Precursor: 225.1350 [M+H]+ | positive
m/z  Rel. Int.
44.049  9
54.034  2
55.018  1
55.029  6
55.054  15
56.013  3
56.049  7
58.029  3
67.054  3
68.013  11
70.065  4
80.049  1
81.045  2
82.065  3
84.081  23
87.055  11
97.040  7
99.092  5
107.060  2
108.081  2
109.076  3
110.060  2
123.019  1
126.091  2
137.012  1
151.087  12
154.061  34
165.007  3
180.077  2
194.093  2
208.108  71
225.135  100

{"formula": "C10H16N4O2", "fragments": "208.108 C10H14N3O2+; 154.061 C6H8N3O2+; 99.092 C5H11N2+; 97.040 C4H5N2O+; 84.081 C5H10N+; 56.049 C3H6N+; 55.054 C4H7+; 44.049 C2H6N+", "diagnostic_ions": "84.081 = tetrahydropyridinium (piperidine type)", "smiles": "Cn1c(=O)cc(N2CCC(N)CC2)[nH]c1=O", "instrument": "Orbitrap ID-X, MSn scans merged into one pseudo-MS2", "collision_energy": "NCE 20/30/40/60 merged"}
